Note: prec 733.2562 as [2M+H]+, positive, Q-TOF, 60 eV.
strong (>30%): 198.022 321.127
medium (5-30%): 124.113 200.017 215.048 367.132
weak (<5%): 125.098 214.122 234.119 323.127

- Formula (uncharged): C17H22N2O5S
- Formula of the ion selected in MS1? C34H45N4O10S2+
- Fragment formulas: 367.132 C17H23N2O5S+; 215.048 C8H11N2O3S+; 198.022 C8H8NO3S+; 124.113 C8H14N+
- Tentative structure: Cc1cc(C(=O)N2C(C(=O)O)CC3CCCCC32)ccc1S(N)(=O)=O
